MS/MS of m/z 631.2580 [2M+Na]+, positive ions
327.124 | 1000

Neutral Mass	304.1336
Formula	C15H17FN4O2
Rdbe	9
Instrument	Bruker timsTOF Pro 2
Collision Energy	stepped 20/40/60 eV
Ccs	227.4
